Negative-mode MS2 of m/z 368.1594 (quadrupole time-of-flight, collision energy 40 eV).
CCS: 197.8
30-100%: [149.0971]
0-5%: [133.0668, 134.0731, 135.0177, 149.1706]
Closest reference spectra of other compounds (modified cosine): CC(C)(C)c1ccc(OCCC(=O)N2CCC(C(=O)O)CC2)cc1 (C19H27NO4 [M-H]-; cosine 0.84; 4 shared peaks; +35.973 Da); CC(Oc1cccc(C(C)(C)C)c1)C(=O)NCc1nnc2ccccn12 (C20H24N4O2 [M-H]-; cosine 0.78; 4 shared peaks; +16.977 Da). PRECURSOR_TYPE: [M-H]-. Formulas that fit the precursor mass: C18H22F3N3O2 (+0.7 ppm), C20H26ClF2NO (-1.1 ppm), C24H20FN3 (+6.9 ppm); 64 CHNOPSFCl formulas within 10 ppm. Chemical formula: C18H22F3N3O2. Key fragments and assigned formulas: 149.0971 C10H13O-. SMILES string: CC(C)(C)c1ccc(OCCNC(=O)Cn2ccc(C(F)(F)F)n2)cc1.
